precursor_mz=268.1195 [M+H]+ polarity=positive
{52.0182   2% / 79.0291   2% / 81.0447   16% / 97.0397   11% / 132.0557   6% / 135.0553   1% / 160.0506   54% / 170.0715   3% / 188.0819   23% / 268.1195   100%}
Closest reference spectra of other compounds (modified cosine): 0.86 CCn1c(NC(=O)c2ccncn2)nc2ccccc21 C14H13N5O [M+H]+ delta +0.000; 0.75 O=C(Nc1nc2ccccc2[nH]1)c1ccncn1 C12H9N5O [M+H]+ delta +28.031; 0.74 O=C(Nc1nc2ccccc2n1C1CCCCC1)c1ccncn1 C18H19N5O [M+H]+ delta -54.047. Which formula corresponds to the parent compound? C14H13N5O. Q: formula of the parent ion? C14H14N5O+. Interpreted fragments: 188.0819 C10H10N3O+; 170.0715 C10H8N3+; 160.0506 C8H6N3O+; 132.0557 C7H6N3+; 81.0447 C4H5N2+. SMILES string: CCn1c(NC(=O)c2cnccn2)nc2ccccc21. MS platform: Orbitrap ID-X. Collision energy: merged NCE 15/20/45/60.
